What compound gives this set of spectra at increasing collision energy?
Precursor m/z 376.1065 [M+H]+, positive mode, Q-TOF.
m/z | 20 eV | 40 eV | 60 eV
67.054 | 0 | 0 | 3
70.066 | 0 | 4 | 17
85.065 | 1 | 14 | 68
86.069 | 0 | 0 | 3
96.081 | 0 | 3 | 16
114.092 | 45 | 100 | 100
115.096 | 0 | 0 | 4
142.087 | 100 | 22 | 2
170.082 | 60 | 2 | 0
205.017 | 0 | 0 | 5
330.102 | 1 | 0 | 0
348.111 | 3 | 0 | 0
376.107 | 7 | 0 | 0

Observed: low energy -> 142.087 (C7H12NO2+) base peak; high energy -> 114.092 (C6H12NO+) base peak.
fragments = 142.087 C7H12NO2+, 114.092 C6H12NO+, 96.081 C6H10N+, 85.065 C5H9O+, 70.066 C4H8N+
formula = C18H18ClN3O4
name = 1-{[3-(5-chloro-7-methyl-1-benzofuran-2-yl)-1,2,4-oxadiazol-5-yl]methyl}-3-hydroxyazepan-2-one
smiles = Cc1cc(Cl)cc2cc(-c3noc(CN4CCCCC(O)C4=O)n3)oc12
